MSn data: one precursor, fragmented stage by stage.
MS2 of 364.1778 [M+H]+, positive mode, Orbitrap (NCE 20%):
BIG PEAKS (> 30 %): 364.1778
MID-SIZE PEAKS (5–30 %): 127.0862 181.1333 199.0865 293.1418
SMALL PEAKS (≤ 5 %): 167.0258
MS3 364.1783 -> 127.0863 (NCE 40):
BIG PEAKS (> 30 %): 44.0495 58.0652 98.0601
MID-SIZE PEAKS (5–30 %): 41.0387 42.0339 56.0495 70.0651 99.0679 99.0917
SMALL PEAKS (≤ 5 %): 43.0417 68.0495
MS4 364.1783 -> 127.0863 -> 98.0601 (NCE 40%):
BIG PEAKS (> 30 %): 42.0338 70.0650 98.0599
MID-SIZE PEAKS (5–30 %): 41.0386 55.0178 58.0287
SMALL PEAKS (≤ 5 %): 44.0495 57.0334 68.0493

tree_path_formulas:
C19H27ClN3O2+ -(C13H16ClNO)-> C6H11N2O+ -(CH3N)-> C5H8NO+
1. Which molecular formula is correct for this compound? C19H26ClN3O2
2. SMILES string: Cc1cc(Cl)c(C(=O)NC2CCN(C3CCN(C)C3=O)CC2)cc1C
